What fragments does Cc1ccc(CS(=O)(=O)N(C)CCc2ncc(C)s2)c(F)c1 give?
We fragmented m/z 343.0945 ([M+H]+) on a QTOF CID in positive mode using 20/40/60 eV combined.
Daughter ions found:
77.039,0.06
103.055,0.10
123.061,1.00 C8H8F+
155.064,0.04 C7H11N2S+
166.103,0.10
236.091,0.12
343.095,0.03 C15H20FN2O2S2+
